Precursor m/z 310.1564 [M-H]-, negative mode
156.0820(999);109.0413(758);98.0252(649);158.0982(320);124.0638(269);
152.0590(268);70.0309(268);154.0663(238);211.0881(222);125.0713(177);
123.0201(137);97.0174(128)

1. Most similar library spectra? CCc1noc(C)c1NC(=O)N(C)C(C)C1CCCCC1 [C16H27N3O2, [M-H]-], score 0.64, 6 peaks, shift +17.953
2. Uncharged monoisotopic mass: 311.1634
3. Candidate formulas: C18H21N3O2 (+1.0 ppm), C13H22ClN7 (+3.7 ppm), C15H25N3O2S (-9.9 ppm); 26 CHNOPSFCl formulas within 10 ppm
4. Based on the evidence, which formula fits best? C18H21N3O2
5. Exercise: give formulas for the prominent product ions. 158.0982 C11H12N-, 156.0820 C11H10N-, 154.0663 C11H8N-, 152.0590 C7H8N2O2-, 125.0713 C6H9N2O-, 124.0638 C6H8N2O-, 109.0413 C5H5N2O-, 70.0309 C3H4NO-
6. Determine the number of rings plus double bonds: 10
7. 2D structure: CCc1noc(C)c1NC(=O)N1Cc2ccccc2C2(CC2)C1
8. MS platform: Bruker timsTOF Pro 2
9. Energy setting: 40 eV
10. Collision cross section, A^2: 179.9
